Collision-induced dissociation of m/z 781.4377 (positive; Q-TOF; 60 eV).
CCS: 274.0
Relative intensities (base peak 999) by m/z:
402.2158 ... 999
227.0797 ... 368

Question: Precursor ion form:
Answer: [2M+Na]+
Question: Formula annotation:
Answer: C23H29N3O2
Question: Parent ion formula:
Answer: C46H58N6NaO4+
Question: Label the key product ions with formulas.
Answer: 402.2158 C23H29N3NaO2+; 227.0797 C11H12N2NaO2+
Question: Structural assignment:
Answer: CC(=O)Nc1cccc(C(C)NC(=O)N2CCC(Cc3ccccc3)CC2)c1
